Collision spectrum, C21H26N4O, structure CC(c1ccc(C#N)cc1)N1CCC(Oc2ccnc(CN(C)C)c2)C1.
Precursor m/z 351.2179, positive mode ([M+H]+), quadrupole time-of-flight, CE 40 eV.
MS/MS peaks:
(130.066;999);
(70.065;677);
(153.103;232);
(103.054;156);
(199.124;74);
(156.081;22);
(151.087;21);
(68.050;21);
(129.070;21)
Collision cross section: 179.8
